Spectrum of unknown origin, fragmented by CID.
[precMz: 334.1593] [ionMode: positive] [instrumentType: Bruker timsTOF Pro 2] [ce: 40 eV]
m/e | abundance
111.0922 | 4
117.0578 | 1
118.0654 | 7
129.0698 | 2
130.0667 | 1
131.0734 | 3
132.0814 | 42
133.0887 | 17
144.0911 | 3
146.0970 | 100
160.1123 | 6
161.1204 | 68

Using [M+H]+, the arithmetic 334.1593 - 1.0073 gives 333.1520 Da for M.
Formula: C17H23N3O2S, +2.8 ppm, RDBE 8 (one of 47 candidates at 10 ppm).
Product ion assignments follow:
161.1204 C11H15N+, loss of C6H9N2O2S
160.1123 C11H14N+, loss of C6H10N2O2S
146.0970 C10H12N+, loss of C7H12N2O2S
133.0887 C9H11N+, loss of C8H13N2O2S
132.0814 C9H10N+, loss of C8H14N2O2S
118.0654 C8H8N+, loss of C9H16N2O2S
111.0922 C6H11N2+, loss of C11H13NO2S
Portions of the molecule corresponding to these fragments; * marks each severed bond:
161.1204 *N1CCCC(C)c2ccccc21
160.1123 *N1CCCC(C)c2ccccc21
146.0970 *C1CCCN(*)c2ccccc21
111.0922 *c1cn(CC)c(C)n1
Correct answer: CCn1cc(S(=O)(=O)N2CCCC(C)c3ccccc32)nc1C with formula C17H23N3O2S
